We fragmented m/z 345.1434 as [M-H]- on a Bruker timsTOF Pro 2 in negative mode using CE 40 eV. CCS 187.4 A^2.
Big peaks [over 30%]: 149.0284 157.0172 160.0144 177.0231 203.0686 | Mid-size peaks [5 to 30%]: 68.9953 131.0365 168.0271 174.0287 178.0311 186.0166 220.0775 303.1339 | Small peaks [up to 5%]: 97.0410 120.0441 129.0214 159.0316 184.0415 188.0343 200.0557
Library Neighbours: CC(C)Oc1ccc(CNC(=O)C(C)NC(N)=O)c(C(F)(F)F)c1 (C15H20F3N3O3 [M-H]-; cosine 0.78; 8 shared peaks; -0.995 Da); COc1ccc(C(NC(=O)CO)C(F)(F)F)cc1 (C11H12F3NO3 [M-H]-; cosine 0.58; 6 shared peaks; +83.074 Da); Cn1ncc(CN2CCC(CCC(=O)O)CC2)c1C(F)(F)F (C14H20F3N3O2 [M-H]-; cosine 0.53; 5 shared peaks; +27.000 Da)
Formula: C16H21F3N2O3
Precursor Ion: C16H20F3N2O3-
Neutral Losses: C2H2O (ketene) to 303.1339
Smiles: CC(=O)NC(C)C(=O)NCc1ccc(OC(C)C)cc1C(F)(F)F
